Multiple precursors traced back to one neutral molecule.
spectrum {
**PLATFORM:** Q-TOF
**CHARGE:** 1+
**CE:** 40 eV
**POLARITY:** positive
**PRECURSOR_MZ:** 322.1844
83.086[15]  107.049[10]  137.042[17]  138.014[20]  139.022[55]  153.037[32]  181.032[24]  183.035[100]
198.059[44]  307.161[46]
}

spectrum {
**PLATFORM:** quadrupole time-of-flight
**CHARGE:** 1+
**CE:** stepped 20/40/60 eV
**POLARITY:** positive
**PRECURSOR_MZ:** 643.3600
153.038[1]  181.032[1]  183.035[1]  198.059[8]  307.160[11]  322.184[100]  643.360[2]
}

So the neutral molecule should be 321.1771 from 322.1844 as [M+H]+, 321.1764 from 643.3600 as [2M+H]+.
formula: C18H27NO2S
fragments: from the [M+H]+ precursor, 307.161 C17H25NO2S+; 198.059 C9H12NO2S+; 183.035 C8H9NO2S+; 153.037 C8H9OS+; 139.022 C7H7OS+
smiles: CS(=O)c1ccc(CC(=O)NCC2(C)CCCCCC2)cc1
